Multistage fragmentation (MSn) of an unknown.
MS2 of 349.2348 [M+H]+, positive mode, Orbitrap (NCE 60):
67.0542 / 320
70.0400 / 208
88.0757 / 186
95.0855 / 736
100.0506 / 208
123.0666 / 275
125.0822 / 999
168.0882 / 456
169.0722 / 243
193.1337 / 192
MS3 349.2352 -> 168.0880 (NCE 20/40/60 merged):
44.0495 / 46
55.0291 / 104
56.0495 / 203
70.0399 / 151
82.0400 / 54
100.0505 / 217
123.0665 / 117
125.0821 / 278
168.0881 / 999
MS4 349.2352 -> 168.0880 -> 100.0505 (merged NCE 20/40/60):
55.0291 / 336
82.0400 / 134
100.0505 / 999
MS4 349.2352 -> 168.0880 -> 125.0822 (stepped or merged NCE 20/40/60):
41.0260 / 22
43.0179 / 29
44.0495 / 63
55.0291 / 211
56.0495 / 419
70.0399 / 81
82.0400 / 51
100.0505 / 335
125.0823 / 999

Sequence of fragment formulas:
C17H29N6O2+ -(C11H19NO)-> C6H10N5O+ -(CHNO)-> C5H9N4+
Write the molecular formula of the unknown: C17H28N6O2. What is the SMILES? O=C(NCC1(N2CCOCC2)CCCCC1)N1CCn2cnnc2C1.
